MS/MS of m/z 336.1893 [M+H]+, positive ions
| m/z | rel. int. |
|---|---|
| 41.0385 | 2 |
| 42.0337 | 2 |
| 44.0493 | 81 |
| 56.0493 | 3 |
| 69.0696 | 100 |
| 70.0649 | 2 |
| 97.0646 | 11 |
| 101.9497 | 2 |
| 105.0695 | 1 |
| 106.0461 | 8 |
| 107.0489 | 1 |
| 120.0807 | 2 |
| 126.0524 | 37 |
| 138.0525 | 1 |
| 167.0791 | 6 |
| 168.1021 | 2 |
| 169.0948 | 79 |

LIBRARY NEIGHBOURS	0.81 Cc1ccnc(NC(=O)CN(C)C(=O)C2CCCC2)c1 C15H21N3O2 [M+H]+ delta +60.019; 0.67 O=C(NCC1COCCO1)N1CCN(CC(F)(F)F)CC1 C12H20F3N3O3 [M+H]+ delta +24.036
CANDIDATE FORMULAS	C15H24F3N3O2 (-0.1 ppm), C8H24F3N9S (-2.2 ppm), C18H26FN3S (-3.4 ppm), C11H26N7O3P (-4.3 ppm); 16 CHNOPSFCl formulas within 5 ppm
FORMULA	C15H24F3N3O2
FRAGMENTS	169.0948 C6H12F3N2+, 69.0696 C5H9+, 44.0493 C2H6N+
SMILES	CC(NC(=O)C1CCCC1)C(=O)N1CCN(CC(F)(F)F)CC1
NAME	N-{1-oxo-1-[4-(2,2,2-trifluoroethyl)piperazin-1-yl]propan-2-yl}cyclopentanecarboxamide
INSTRUMENT	Orbitrap ID-X
COLLISION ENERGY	NCE 60
